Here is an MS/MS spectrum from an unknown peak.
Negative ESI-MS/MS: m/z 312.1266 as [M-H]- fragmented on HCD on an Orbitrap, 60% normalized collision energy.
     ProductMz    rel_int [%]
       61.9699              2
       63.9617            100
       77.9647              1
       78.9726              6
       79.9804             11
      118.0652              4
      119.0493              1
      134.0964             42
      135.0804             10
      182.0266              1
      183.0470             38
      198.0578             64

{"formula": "C15H23NO4S", "smiles": "CCCCC(NS(=O)(=O)c1ccc(C(C)C)cc1)C(=O)O"}
